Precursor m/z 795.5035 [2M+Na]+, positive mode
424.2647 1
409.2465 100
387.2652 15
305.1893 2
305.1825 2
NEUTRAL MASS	386.2569
FORMULA	C23H34N2O3
PRECURSOR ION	C46H68N4NaO6+
FRAGMENTS	409.2465 C23H34N2NaO3+
GROUPS	amide, benzene ring, piperidine
SMILES	CCC(OC1CCCCC1)C(=O)NC1CCN(C(=O)c2ccc(C)cc2)CC1
NAME	2-(cyclohexyloxy)-N-[1-(4-methylbenzoyl)piperidin-4-yl]butanamide
INSTRUMENT	Bruker timsTOF Pro 2
COLLISION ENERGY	stepped 20/40/60 eV
CCS	283.1
